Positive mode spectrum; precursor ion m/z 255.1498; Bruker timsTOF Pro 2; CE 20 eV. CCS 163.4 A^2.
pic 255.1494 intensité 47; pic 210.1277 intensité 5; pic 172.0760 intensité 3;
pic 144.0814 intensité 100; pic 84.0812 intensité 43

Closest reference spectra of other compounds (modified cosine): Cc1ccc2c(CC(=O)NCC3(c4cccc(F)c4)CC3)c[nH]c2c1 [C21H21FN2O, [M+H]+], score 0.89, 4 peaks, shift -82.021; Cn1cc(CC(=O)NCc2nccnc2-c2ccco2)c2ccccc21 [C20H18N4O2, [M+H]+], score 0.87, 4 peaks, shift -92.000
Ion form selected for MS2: [M+H-CH3OH]+
Mass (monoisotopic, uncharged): 286.1681
Chemical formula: C17H22N2O2
Q: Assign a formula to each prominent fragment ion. 144.0814 C10H10N+, 84.0812 C5H10N+
Give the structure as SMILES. COC1(CNC(=O)Cc2c[nH]c3cc(C)ccc23)CCC1
